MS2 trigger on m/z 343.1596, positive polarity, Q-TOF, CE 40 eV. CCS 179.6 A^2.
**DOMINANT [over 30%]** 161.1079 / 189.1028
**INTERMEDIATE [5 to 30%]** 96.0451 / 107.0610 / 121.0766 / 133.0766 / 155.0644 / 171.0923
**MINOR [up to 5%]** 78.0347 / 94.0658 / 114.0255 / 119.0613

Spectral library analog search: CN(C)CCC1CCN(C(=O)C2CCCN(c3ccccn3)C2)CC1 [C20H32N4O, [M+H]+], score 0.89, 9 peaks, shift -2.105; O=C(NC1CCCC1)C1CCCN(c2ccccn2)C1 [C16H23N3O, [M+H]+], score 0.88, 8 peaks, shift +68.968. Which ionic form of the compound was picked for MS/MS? [M+H]+. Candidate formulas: C15H23FN4O2S (-0.7 ppm), C18H22N4OS (+2.6 ppm), C10H21ClF2N8O (+8.3 ppm); 54 CHNOPSFCl formulas within 10 ppm. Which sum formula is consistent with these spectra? C18H22N4OS. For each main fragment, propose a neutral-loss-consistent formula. 189.1028 C11H13N2O+, 171.0923 C11H11N2+, 161.1079 C10H13N2+, 155.0644 C7H11N2S+, 133.0766 C8H9N2+, 121.0766 C7H9N2+, 107.0610 C6H7N2+, 96.0451 C5H6NO+. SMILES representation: c1ccnc(N2CCCC(C(=O)N(c3nc(C)cs3)C3CC3)C2)c1.
